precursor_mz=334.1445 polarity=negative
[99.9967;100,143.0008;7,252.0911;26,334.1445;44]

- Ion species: [M-H]-
- Monoisotopic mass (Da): 335.1513
- Neutral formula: C16H22ClN5O
- Which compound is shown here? 4-chloro-N-{[(2R,3S)-1-methyl-2-(1-methyl-1H-pyrazol-5-yl)piperidin-3-yl]methyl}-1H-pyrrole-2-carboxamide
- Annotated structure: CN1CCCC(CNC(=O)c2cc(Cl)c[nH]2)C1c1ccnn1C
- Instrument: Bruker timsTOF Pro 2
- Energy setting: 40 eV
- CCS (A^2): 181.9
